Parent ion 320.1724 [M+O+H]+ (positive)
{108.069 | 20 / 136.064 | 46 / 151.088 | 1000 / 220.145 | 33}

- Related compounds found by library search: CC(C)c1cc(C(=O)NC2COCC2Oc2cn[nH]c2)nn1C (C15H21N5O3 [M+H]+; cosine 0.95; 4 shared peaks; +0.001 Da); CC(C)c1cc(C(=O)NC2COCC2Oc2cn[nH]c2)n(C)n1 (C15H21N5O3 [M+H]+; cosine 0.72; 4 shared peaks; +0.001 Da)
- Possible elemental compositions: C12H22FN5O3 (-1.5 ppm), C15H21N5O2 (+2.3 ppm), C14H26ClN3O2 (-3.8 ppm), C9H23F2N5O4 (-5.3 ppm), C12H25N5O2S (-8.9 ppm); 14 CHNOPSFCl formulas within 10 ppm
- Molecular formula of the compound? C15H21N5O2
- Assign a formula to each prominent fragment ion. 151.088 C8H11N2O+
- Molecular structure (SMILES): CC(NC(=O)c1c[nH]nc1C1CCOCC1)c1cnn(C)c1
- Instrument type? Bruker timsTOF Pro 2
- CE: 40 eV
- Collision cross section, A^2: 175.2
